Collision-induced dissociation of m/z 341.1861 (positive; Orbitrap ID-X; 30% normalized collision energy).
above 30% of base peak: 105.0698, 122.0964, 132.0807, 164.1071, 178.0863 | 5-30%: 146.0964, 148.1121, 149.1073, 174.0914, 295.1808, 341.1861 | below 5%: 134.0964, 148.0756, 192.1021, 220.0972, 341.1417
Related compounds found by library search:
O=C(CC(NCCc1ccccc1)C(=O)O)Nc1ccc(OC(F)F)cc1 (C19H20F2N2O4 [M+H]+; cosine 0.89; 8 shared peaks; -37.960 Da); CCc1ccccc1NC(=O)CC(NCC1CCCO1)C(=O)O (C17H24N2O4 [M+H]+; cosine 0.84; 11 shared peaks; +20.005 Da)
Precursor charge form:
[M+H]+
So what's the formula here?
C20H24N2O3
Annotated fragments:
178.0863 C10H12NO2+; 164.1071 C10H14NO+; 132.0807 C9H10N+
Library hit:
4-((2,5-dimethylphenyl)amino)-4-oxo-2-(phenethylamino)butanoic acid
Structure, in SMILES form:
Cc1ccc(C)c(NC(=O)CC(NCCc2ccccc2)C(=O)O)c1
